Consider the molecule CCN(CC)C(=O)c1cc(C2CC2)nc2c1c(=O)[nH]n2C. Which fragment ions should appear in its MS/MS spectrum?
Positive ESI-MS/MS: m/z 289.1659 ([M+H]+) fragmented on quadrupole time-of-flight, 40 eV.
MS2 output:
119.0626 19
133.0777 18
160.0875 34 C9H10N3+
175.0750 17
188.0826 100 C10H10N3O+
190.0986 23 C10H12N3O+
215.0937 16 C11H11N4O+
216.0803 34
